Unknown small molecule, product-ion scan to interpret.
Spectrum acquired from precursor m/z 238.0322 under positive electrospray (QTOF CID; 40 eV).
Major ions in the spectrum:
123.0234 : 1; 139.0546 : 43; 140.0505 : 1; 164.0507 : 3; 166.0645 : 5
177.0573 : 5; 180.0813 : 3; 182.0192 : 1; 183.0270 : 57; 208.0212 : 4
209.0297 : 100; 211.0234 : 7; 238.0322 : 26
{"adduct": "[M+H-H2O]+", "formula": "C14H9NO2S", "smiles": "c1cc(Sc2ccccc2C(=O)O)ccc1C#N"}
